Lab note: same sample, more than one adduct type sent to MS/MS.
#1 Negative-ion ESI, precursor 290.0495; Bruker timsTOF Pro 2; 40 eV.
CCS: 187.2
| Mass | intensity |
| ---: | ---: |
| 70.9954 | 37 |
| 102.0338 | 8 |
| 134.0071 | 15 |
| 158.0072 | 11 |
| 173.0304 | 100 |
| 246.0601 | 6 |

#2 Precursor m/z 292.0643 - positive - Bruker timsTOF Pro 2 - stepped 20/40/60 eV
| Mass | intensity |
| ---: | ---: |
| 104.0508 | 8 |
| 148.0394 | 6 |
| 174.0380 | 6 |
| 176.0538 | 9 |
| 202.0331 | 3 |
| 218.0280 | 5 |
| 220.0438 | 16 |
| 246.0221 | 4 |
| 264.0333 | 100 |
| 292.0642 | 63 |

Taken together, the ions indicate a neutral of 291.0568 from 290.0495 as [M-H]-, 291.0570 from 292.0643 as [M+H]+.
Anyone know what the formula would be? C14H13NO4S. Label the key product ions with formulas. from the [M-H]- precursor, 246.0601 C13H12NO2S-, 173.0304 C10H7NS-, 158.0072 C9H4NS-. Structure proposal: CCOC(=O)c1sc(-c2cccc(C(=O)O)c2)nc1C.
